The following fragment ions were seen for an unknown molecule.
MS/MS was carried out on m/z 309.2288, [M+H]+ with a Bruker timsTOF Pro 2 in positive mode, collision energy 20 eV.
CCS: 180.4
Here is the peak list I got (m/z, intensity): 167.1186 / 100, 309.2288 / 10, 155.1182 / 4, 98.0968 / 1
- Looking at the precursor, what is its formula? C16H29N4O2+
- Can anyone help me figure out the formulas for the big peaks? 167.1186 C9H15N2O+, 155.1182 C8H15N2O+
- From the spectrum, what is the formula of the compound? C16H28N4O2
- Calc. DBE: 5
- 2D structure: COCCn1nc(C)c(CNC(=O)CN2CCC(C)C2)c1C
